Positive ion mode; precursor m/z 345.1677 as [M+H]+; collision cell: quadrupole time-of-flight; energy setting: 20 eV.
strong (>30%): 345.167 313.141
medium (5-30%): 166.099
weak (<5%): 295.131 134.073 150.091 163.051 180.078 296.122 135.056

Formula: C16H20N6O3
Smiles: COCc1nc2n(n1)CCCC2NC(=O)c1cc(C)c(C(N)=O)cn1
